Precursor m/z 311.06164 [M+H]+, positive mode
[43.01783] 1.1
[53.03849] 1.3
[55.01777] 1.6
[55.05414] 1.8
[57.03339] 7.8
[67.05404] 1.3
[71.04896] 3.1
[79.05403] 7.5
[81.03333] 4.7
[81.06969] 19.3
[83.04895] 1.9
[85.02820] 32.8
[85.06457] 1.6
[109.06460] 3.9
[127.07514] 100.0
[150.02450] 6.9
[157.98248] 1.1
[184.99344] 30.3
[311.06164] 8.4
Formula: C14H15ClN2O2S
Fragments: 184.99344 C7H6ClN2S+; 150.02450 C7H6N2S+; 127.07514 C7H11O2+; 85.02820 C4H5O2+; 81.06969 C6H9+; 81.03333 C5H5O+; 79.05403 C6H7+; 57.03339 C3H5O+
Smiles: O=C(CCC1CCCO1)Nc1nc2ccc(Cl)cc2s1
Instrument: Orbitrap ID-X
Collision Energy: NCE 20/30/60 merged
